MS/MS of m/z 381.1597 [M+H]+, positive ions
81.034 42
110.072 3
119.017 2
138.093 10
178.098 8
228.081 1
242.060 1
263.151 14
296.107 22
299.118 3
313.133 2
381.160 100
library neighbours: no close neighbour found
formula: C17H24N4O4S
fragments: 296.107 C13H18N3O3S+; 263.151 C13H19N4O2+; 178.098 C9H12N3O+; 138.093 C8H12NO+; 110.072 C5H8N3+; 81.034 C5H5O+
smiles: CCN(CC(=O)Nc1cc(C)nn1C1CCS(=O)(=O)C1)Cc1ccoc1
instrument: Bruker timsTOF Pro 2
collision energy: stepped 20/40/60 eV
ccs: 190.7
